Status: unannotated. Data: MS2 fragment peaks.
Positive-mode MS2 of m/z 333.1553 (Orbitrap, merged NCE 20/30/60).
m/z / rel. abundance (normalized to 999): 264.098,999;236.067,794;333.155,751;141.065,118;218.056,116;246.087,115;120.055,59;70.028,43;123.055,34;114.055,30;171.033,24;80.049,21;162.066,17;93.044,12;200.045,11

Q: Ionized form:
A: [M+H]+
Q: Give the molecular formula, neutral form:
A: C16H20N4O4
Q: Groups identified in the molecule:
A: ester; amide; morpholine; pyrazole; pyrimidine
Q: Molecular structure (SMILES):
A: O1CCN(C(=O)c2cc3nc(C)c(C(=O)OCC)c(C)n3n2)CC1
